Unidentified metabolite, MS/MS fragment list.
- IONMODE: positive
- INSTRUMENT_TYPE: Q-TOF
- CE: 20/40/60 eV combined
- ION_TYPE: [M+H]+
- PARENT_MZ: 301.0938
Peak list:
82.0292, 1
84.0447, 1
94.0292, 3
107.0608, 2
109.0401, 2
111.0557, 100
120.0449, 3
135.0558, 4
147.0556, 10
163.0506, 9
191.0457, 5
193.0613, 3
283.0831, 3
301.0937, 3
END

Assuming [M+H]+, what neutral mass results? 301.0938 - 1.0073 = 300.0865 Da.
10 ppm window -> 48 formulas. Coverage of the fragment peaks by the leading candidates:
C11H13FN4O5 -1.6 ppm, 100%
C14H12N4O4 +2.2 ppm, 100%
C9H13ClN8O2 +5.1 ppm, 100%
Rather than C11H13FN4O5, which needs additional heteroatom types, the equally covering C14H12N4O4 is selected (+2.2 ppm, RDBE 11).
So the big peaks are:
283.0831 C14H11N4O3+, loss of water (H2O)
191.0457 C9H7N2O3+, loss of C5H6N2O
163.0506 C8H7N2O2+, loss of C6H6N2O2
147.0556 C8H7N2O+, loss of C6H6N2O3
135.0558 C7H7N2O+, loss of C7H6N2O3
111.0557 C5H7N2O+, loss of C9H6N2O3
Fragmentation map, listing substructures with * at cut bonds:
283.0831 *c1ccncc1NC(=O)CCc1nc(-c2ccoc2)no1
191.0457 *C(=O)CCc1nc(-c2ccoc2)no1
163.0506 *CCc1nc(-c2ccoc2)no1
147.0556 *CCC(=O)Nc1cnccc1*
Conclusion: 3-[3-(furan-3-yl)-1,2,4-oxadiazol-5-yl]-N-(4-hydroxypyridin-3-yl)propanamide, C14H12N4O4, O=C(CCc1nc(-c2ccoc2)no1)Nc1cnccc1O.
